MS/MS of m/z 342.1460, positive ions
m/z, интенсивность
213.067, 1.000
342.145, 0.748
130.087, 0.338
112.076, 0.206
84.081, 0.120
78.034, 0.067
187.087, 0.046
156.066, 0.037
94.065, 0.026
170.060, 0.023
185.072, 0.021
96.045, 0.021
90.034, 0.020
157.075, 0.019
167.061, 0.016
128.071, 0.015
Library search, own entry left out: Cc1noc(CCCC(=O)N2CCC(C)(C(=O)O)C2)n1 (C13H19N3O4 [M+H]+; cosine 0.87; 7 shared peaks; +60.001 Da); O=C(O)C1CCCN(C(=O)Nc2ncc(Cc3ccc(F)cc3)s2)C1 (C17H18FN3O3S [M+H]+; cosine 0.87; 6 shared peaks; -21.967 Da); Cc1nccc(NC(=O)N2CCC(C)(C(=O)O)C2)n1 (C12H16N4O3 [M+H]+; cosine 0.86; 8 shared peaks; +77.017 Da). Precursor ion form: [M+H]+. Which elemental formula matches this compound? C18H19N3O4. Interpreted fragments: 213.067 C12H9N2O2+; 130.087 C6H12NO2+; 112.076 C6H10NO+. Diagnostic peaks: 84.081 = tetrahydropyridinium (piperidine type). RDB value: 11. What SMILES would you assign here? O=C(O)C1CCN(C(=O)Nc2cccc(Oc3ccccn3)c2)CC1. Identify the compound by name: 1-{[3-(pyridin-2-yloxy)phenyl]carbamoyl}piperidine-4-carboxylic acid. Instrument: Bruker timsTOF Pro 2. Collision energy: stepped 20/40/60 eV. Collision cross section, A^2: 182.1.
